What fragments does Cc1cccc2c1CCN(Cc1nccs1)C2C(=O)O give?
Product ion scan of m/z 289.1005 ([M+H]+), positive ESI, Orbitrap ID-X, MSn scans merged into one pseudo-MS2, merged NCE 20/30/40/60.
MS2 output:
#mz	INTENSITY [%]
243.0951	100
98.0058	82
176.1070	67
204.1020	56
146.0962	55
57.9872	15
54.0338	14
131.0729	14
